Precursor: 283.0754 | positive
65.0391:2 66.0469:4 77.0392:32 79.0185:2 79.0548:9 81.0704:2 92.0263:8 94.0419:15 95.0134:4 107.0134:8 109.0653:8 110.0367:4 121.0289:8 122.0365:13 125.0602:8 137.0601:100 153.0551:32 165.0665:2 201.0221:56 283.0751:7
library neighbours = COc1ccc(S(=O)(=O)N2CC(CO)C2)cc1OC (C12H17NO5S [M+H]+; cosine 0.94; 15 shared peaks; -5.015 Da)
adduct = [M+H]+
formula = C12H14N2O4S
precursor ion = C12H15N2O4S+
diagnostic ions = 77.0392 = phenyl
smiles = c1(C)cn(S(=O)(=O)c2ccc(OC)c(OC)c2)cn1
instrument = Bruker timsTOF Pro 2
collision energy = stepped 20/40/60 eV
ccs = 163.9
